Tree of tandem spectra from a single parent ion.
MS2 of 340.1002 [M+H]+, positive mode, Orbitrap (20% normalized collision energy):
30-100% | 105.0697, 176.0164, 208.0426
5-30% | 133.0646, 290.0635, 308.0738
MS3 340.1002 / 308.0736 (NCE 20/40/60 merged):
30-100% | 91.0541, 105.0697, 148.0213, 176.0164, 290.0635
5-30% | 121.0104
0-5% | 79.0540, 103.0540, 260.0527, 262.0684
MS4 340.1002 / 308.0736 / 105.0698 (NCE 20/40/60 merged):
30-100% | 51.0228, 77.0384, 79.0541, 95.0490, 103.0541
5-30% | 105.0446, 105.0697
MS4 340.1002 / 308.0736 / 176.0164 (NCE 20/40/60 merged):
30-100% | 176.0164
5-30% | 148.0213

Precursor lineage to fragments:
C19H18NO3S+, minus CH4O gives C18H14NO2S+, minus C10H5NO2S gives C8H9+
C19H18NO3S+, minus CH4O gives C18H14NO2S+, minus C9H8O gives C9H6NOS+
1. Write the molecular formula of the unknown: C19H17NO3S
2. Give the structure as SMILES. c1(NC(=O)CCc2ccccc2)c(C(=O)OC)sc2ccccc12
